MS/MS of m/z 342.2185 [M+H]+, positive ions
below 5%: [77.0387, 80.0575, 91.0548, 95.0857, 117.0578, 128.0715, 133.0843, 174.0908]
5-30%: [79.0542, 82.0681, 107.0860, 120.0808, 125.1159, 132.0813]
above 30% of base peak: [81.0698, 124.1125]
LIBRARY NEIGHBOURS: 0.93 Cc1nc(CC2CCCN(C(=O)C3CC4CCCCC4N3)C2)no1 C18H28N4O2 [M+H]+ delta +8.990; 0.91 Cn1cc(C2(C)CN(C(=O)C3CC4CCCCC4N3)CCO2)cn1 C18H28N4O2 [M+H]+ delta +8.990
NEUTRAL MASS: 341.2103
CANDIDATE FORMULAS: C15H30F3N3S (-0.1 ppm), C17H28FN3O3 (-0.7 ppm), C20H27N3O2 (+2.6 ppm), C15H28ClN7 (+5.1 ppm), C17H31N3O2S (-7.3 ppm); 29 CHNOPSFCl formulas within 10 ppm
FORMULA: C20H27N3O2
PRECURSOR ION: C20H28N3O2+
FRAGMENTS: 132.0813 C9H10N+; 124.1125 C8H14N+; 120.0808 C8H10N+; 107.0860 C8H11+; 91.0548 C7H7+; 81.0698 C6H9+; 79.0542 C6H7+; 77.0387 C6H5+
DIAGNOSTIC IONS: 91.0548 = benzyl/tropylium; 77.0387 = phenyl
SMILES: CC(=O)Nc1cccc2c1CCN(C(=O)C1CC3CCCCC3N1)C2
INSTRUMENT: Bruker timsTOF Pro 2
COLLISION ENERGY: 60 eV
CCS: 179.4
